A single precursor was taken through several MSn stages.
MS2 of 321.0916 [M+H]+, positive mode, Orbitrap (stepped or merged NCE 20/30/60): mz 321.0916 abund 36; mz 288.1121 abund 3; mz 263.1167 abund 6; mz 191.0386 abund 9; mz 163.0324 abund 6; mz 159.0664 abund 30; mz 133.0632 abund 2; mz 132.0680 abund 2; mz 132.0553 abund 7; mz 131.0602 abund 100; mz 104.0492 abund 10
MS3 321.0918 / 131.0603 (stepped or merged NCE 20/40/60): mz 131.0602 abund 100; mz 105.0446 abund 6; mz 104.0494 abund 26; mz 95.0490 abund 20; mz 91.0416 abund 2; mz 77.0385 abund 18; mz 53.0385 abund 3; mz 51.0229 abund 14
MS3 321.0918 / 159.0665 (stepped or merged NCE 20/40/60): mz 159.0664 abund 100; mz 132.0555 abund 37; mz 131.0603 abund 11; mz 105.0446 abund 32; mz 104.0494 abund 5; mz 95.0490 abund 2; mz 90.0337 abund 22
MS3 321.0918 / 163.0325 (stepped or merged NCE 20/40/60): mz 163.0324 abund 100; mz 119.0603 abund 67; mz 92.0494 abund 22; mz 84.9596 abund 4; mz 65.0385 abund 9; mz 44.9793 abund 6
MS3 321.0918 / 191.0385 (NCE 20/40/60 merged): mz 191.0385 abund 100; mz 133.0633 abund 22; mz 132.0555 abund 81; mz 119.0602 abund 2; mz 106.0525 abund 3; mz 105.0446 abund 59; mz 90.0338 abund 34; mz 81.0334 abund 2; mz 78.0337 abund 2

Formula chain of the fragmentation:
C16H13N6S+, minus C8H6N4S gives C8H7N2+
C16H13N6S+, minus C8H6N2S gives C8H7N4+
C16H13N6S+, minus C8H6N4 gives C8H7N2S+
C16H13N6S+, minus C8H6N2 gives C8H7N4S+
- Neutral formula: C16H12N6S
- Molecular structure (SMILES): c1ccc2[nH]c(CSc3n[nH]c4nc5ccccc5n34)nc2c1
